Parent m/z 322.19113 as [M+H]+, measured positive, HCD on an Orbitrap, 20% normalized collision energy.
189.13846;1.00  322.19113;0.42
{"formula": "C20H23N3O", "fragments": "189.13846 C12H17N2+", "groups": "urea; benzene ring", "smiles": "Cc1ccc(N(C(=O)Nc2ccccc2C)C2=NCCC2)cc1C"}
